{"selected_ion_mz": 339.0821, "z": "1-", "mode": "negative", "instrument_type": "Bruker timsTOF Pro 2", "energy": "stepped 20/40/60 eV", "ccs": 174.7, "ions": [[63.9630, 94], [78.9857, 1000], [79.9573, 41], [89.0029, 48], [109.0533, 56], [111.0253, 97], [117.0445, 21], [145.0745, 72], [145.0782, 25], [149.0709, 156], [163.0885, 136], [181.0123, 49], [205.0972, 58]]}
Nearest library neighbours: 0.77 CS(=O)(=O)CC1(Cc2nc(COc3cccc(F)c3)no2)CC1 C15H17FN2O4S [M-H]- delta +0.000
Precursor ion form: [M-H]-
Formulas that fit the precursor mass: C15H17FN2O4S (+0.2 ppm), C13H22FO5PS (-4.7 ppm), C16H18FO5P (+5.3 ppm); 95 CHNOPSFCl formulas within 10 ppm
Formula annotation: C15H17FN2O4S
Output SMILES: CS(=O)(=O)CC1(Cc2nc(COc3ccccc3F)no2)CC1
